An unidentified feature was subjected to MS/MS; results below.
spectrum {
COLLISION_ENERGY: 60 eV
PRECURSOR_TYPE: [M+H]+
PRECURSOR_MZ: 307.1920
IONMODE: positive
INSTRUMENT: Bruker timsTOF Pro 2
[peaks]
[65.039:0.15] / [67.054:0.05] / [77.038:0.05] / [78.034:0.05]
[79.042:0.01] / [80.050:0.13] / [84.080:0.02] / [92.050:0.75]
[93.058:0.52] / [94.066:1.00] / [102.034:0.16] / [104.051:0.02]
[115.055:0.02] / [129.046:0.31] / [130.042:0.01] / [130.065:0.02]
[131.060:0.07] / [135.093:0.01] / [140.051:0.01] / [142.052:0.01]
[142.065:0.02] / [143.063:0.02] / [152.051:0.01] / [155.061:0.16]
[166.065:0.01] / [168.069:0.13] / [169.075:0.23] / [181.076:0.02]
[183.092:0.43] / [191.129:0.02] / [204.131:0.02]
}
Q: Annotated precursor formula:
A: C19H23N4+
Q: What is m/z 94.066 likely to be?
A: C6H8N+
Q: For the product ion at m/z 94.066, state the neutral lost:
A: C13H15N3
Q: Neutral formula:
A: C19H22N4
Q: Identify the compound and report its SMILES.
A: CN(Cc1cccnc1)CC1CCN(c2ccc(C#N)cc2)C1
